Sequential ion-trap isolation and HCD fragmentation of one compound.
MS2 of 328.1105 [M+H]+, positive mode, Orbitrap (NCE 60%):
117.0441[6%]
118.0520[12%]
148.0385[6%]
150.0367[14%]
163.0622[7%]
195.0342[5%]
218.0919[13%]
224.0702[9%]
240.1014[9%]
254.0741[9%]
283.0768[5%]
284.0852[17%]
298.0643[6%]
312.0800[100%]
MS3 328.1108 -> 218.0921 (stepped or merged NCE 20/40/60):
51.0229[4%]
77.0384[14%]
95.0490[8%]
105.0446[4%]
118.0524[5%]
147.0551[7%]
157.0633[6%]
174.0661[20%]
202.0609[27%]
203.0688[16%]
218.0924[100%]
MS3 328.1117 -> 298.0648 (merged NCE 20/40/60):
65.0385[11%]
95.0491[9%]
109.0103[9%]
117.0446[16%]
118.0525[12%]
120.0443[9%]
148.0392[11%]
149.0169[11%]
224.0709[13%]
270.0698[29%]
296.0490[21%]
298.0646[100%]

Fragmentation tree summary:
C17H18N3O2S+ -(C2H6)-> C15H12N3O2S+
{"formula": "C17H17N3O2S", "smiles": "n1(-c2ccccc2)c(SC)nnc1-c1ccc(OC)c(OC)c1"}
